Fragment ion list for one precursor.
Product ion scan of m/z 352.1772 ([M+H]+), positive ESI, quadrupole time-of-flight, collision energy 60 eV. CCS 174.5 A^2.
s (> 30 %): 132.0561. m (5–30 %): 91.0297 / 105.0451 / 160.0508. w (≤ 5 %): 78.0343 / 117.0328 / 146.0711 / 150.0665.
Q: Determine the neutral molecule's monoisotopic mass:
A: 351.1695
Q: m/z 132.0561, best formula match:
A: C7H6N3+
Q: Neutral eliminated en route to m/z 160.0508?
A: C11H16N2O
Q: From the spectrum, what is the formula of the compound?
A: C19H21N5O2
Q: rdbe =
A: 12
Q: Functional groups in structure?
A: amide, tertiary amine, benzene ring, pyridine, imidazole
Q: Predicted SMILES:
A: O=C(c1ccnc2c1ncn2C)N1CC(CN(C)C)Oc2ccccc21
